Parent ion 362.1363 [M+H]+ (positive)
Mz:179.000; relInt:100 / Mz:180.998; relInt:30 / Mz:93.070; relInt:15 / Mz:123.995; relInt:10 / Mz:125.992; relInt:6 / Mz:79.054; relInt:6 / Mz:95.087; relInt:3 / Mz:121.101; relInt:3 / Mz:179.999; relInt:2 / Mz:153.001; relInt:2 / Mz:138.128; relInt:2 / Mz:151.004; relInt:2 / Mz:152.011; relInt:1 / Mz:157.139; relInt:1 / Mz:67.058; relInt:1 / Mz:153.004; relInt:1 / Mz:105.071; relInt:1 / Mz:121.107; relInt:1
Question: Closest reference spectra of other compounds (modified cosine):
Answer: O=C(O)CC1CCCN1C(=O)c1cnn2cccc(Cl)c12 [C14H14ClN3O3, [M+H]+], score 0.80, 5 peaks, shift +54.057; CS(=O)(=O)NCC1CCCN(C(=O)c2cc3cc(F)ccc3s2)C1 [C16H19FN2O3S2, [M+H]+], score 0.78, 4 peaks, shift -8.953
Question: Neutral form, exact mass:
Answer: 361.1306
Question: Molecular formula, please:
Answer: C17H20ClN5O2
Question: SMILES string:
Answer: O=C(NCC1CCC2(CCCC2)O1)c1ccc(-n2cnnn2)cc1Cl
Question: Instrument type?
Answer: Bruker timsTOF Pro 2
Question: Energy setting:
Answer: 40 eV
Question: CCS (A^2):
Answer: 189.7
